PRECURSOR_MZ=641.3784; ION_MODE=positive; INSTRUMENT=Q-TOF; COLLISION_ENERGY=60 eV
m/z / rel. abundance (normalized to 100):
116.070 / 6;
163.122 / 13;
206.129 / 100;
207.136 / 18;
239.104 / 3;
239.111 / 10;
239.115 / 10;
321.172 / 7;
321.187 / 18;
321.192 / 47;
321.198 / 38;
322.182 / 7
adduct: [2M+H]+
neutral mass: 320.1848
formula: C16H24N4O3
smiles: Cn1cc(NC(=O)NC2CC(C(=O)O)C2)c(C2CCCCC2)n1
